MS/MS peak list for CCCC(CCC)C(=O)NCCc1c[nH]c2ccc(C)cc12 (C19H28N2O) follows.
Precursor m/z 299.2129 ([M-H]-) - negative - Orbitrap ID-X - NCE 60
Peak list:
strong (>30%): 41.998 [CNO-] 142.123 [C8H16NO-]
medium (5-30%): 100.076 [C5H10NO-]
weak (<5%): 130.065 [C9H8N-] 142.066 [C10H8N-] 144.081 [C10H10N-]
